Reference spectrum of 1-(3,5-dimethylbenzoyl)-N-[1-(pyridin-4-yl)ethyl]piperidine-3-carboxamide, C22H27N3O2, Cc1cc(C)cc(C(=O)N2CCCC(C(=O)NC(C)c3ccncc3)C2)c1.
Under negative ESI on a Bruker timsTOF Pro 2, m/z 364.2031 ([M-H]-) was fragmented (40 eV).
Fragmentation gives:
78.0346	48	C5H4N-
105.0714	11	C8H9-
148.0786	55
149.0590	12
174.0918	53	C11H12NO-
203.1167	69	C12H15N2O-
216.1387	100	C14H18NO-
349.1780	36	C21H23N3O2-
364.2028	30	C22H26N3O2-
